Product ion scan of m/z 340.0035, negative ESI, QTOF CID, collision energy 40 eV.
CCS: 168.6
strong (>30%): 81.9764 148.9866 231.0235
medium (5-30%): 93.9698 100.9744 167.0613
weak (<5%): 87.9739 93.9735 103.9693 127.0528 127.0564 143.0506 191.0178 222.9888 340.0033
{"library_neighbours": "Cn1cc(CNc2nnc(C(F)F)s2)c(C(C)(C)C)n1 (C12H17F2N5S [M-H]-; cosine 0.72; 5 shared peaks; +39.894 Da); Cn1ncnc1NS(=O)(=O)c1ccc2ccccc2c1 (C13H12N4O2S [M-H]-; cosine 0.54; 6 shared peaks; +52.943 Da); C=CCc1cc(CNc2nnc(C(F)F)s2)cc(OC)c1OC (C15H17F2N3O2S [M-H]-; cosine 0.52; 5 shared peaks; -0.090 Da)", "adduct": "[M-H]-", "formula": "C13H9F2N3O2S2", "smiles": "O=S(=O)(Nc1nnc(C(F)F)s1)c1cccc2ccccc12"}
